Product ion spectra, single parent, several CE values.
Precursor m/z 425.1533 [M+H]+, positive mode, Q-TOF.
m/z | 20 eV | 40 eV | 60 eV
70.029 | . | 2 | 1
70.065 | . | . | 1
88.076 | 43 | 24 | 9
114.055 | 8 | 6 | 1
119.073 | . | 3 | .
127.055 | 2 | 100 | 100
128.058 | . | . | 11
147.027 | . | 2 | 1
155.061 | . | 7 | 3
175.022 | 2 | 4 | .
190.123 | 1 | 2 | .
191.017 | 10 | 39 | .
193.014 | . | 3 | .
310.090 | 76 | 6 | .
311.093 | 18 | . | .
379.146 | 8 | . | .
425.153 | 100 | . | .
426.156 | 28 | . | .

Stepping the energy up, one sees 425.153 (C23H25N2O4S+) lose its lead to 127.055 (C10H7+).
Question: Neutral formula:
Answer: C23H24N2O4S
Question: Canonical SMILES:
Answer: c1cc(S(=O)(=O)NC(Cc2ccccc2)C(=O)N2CCOCC2)cc2ccccc12
Question: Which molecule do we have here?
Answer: N-[1-(morpholin-4-yl)-1-oxo-3-phenylpropan-2-yl]naphthalene-2-sulfonamide
